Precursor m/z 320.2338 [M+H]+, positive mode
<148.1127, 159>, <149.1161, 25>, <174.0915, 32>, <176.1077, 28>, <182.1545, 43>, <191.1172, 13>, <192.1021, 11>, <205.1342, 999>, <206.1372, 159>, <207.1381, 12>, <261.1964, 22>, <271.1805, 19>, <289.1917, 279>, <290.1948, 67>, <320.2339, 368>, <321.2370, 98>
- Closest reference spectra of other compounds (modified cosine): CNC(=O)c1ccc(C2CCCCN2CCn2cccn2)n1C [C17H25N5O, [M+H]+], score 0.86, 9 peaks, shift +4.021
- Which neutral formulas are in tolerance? C18H29N3O2 (+1.7 ppm), C15H30FN3O3 (-1.9 ppm), C11H26FN9O (+6.5 ppm); 10 CHNOPSFCl formulas within 10 ppm
- Elemental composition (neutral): C18H29N3O2
- Main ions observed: 289.1917 C17H25N2O2+; 205.1342 C12H17N2O+; 182.1545 C11H20NO+; 174.0915 C11H12NO+; 148.1127 C10H14N+
- Name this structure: N,1-dimethyl-5-{1-[(oxan-2-yl)methyl]piperidin-2-yl}-1H-pyrrole-2-carboxamide
- Assigned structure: CNC(=O)c1ccc(C2CCCCN2CC2CCCCO2)n1C
- Which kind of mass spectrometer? Bruker timsTOF Pro 2
- Energy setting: 20 eV
- CCS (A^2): 176.5
